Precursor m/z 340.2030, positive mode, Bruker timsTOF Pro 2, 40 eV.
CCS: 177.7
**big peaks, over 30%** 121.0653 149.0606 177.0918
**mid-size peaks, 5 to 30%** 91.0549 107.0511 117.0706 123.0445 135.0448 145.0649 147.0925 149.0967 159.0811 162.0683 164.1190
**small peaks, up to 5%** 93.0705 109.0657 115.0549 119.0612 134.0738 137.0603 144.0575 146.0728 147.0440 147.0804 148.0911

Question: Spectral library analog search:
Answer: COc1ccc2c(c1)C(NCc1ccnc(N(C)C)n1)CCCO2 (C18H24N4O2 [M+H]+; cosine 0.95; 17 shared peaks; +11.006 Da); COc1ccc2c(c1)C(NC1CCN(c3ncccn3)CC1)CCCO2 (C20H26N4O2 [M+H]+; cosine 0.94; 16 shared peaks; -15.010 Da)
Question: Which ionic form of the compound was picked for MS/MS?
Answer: [M+H]+
Question: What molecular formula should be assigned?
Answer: C20H25N3O2
Question: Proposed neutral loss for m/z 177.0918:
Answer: C9H13N3
Question: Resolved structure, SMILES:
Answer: COc1ccc2c(c1)C(NC1CCN(c3ccccn3)C1)CCCO2
